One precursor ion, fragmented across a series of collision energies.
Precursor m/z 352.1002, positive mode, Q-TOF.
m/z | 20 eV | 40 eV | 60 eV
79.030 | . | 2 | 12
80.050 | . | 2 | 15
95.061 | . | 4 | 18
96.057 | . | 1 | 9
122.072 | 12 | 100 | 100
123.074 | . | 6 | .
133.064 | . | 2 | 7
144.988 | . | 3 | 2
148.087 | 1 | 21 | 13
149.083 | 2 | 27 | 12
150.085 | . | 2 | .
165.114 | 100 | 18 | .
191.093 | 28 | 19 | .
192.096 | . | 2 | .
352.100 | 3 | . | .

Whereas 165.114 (C8H13N4+) is the most intense fragment under gentle conditions, 122.072 (C6H8N3+) prevails under harsh ones.
Adduct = [M+H]+
Fragments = 191.093 C9H11N4O+; 165.114 C8H13N4+; 149.083 C7H9N4+; 148.087 C8H10N3+; 122.072 C6H8N3+; 95.061 C5H7N2+; 80.050 C5H6N+; 79.030 C4H3N2+
Formula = C15H18ClN5OS
Smiles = O=C(NCCc1ccc(Cl)s1)N1CCN(c2ncccn2)CC1
